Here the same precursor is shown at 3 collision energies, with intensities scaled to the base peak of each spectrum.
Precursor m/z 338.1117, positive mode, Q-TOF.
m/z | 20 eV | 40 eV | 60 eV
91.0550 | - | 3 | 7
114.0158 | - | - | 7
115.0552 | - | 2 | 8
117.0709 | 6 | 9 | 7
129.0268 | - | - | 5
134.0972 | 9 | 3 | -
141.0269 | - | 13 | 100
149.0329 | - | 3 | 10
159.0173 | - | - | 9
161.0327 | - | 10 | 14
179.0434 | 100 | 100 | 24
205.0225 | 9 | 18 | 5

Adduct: [M+H]+
Fragments: 205.0225 C7H4F3N2O2+, 179.0434 C6H6F3N2O+, 161.0327 C6H4F3N2+, 149.0329 C5H4F3N2+
Formula: C16H14F3N3O2
Smiles: O=C(Nc1cc(C(F)(F)F)c[nH]c1=O)NC1CC1c1ccccc1
